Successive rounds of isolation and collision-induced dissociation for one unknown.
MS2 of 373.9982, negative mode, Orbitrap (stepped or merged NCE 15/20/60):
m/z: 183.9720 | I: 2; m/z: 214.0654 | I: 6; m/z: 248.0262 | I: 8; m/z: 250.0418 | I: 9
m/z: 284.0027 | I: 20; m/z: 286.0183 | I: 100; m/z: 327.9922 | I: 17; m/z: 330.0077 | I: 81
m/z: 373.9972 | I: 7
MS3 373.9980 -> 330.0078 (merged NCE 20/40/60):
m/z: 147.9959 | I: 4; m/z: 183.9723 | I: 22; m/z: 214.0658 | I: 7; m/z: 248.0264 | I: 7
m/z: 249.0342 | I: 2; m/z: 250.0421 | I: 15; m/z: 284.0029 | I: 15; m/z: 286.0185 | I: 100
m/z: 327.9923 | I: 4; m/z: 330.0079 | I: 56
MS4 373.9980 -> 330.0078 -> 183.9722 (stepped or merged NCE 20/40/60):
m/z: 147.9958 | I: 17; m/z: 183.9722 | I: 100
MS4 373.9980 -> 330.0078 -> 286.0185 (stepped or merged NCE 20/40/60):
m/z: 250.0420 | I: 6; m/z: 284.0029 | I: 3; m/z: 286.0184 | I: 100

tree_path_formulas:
C18H10Cl2NO4- -(CO2)-> C17H10Cl2NO2- -(C9H6O2)-> C8H4Cl2N-
C18H10Cl2NO4- -(CO2)-> C17H10Cl2NO2- -(CO2)-> C16H10Cl2N-
ADDUCT: [M-H]-
FORMULA: C18H11Cl2NO4
SMILES: O=C(O)C(=Cc1c(C(=O)O)[nH]c2cc(Cl)cc(Cl)c12)c1ccccc1
